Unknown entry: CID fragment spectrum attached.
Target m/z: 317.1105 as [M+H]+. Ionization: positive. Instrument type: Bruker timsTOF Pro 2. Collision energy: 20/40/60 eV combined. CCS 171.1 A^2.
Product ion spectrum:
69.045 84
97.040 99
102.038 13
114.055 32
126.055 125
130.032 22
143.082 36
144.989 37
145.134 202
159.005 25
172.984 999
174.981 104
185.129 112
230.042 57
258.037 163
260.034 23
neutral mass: 316.1028
precursor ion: C12H21N4O2S2+
fragments: 258.037 C9H12N3O2S2+; 185.129 C9H17N2O2+; 172.984 C5H5N2OS2+; 145.134 C7H17N2O+; 126.055 C6H8NO2+
formula: C12H20N4O2S2
rdbe: 5
groups: amide, thioether
smiles: CCN(CC(=O)NC(C)C)C(=O)CSc1nnc(C)s1
name: 2-{N-ethyl-2-[(5-methyl-1,3,4-thiadiazol-2-yl)sulfanyl]acetamido}-N-(propan-2-yl)acetamide
